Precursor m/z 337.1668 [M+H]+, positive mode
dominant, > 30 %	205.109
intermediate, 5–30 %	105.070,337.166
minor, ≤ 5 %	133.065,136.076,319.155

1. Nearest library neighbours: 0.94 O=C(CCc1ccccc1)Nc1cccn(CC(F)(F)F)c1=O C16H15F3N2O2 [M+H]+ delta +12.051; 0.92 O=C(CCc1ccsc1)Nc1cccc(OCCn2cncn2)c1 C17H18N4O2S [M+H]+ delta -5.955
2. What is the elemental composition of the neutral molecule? C19H20N4O2
3. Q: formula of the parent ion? C19H21N4O2+
4. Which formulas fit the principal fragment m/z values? 319.155 C19H19N4O+; 205.109 C10H13N4O+; 105.070 C8H9+
5. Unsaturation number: 12
6. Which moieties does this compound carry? amide; benzene ring
7. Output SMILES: c1(CCC(=O)Nc2cccc(OCCn3cncn3)c2)ccccc1
8. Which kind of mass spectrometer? Bruker timsTOF Pro 2
9. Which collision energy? 20 eV
10. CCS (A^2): 171.3
